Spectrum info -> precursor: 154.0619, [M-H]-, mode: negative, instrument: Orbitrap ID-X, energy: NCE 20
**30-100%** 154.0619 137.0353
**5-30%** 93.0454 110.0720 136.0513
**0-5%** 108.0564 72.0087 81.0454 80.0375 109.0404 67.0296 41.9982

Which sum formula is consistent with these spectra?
C6H9N3O2
Assigned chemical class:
Carboxylic acids and derivatives / Amino acids, peptides, and analogues
Which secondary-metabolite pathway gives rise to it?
Amino acids and Peptides; Small peptides; Aminoacids
Which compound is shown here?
L-histidine
Putative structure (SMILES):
NC(Cc1cnc[nH]1)C(=O)O
